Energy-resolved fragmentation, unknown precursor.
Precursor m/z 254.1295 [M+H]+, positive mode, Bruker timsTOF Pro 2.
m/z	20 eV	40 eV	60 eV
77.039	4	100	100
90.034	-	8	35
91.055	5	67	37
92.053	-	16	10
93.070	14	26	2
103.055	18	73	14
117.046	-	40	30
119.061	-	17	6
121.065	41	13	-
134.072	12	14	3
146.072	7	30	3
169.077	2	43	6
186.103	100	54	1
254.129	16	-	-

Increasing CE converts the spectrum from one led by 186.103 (C11H12N3+) to one led by 77.039 (C6H5+).
fragments: 186.103 C11H12N3+, 169.077 C11H9N2+, 146.072 C8H8N3+, 134.072 C7H8N3+, 121.065 C8H9O+, 119.061 C7H7N2+, 117.046 C7H5N2+, 103.055 C8H7+
formula: C15H15N3O
smiles: Cc1ccc(C#N)c(N2CCCC2c2ccco2)n1
